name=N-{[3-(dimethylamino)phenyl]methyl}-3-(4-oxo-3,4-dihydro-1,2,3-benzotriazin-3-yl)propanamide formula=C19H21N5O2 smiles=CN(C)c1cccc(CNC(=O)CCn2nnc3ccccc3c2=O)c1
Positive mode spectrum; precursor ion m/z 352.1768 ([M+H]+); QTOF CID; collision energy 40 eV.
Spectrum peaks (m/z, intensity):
77.0392	34	C6H5+
91.0550	87	C7H7+
93.0706	57	C7H9+
94.0660	31
105.0342	50
105.0708	29	C8H9+
118.0661	50	C8H8N+
119.0735	61	C8H9N+
130.0656	71	C9H8N+
133.0894	32	C9H11N+
134.0971	999	C9H12N+
146.0603	38	C9H8NO+
CCS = 178.6
